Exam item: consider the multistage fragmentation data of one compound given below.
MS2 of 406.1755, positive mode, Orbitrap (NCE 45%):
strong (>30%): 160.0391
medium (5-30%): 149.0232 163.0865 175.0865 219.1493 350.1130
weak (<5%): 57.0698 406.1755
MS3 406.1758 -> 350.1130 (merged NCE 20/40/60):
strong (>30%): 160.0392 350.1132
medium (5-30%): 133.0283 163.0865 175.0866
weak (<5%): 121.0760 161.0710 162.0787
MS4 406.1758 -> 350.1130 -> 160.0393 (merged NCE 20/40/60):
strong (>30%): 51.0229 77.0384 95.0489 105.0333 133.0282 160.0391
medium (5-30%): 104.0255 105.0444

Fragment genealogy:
C23H24N3O4+ -(C4H8)-> C19H16N3O4+ -(C10H10N2O2)-> C9H6NO2+
1. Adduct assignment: [M+H]+
2. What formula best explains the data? C23H23N3O4
3. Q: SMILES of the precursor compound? CC(C)CN1C(=O)CCc2cc(NC(=O)CN3C(=O)c4ccccc4C3=O)ccc21
